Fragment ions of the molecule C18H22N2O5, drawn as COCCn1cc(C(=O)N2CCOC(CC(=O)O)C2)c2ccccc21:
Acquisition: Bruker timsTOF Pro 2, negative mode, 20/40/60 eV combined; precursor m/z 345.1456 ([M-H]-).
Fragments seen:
<pre>
116.051(0.067) <C8H6N->
142.066(0.038) <C10H8N->
174.092(0.431) <C11H12NO->
218.082(0.403)
256.122(0.020)
257.128(0.021) <C15H17N2O2->
261.125(0.024) <C14H17N2O3->
301.155(0.117) <C17H21N2O3->
345.146(1.000) <C18H21N2O5->
</pre>
Collision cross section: 180.8
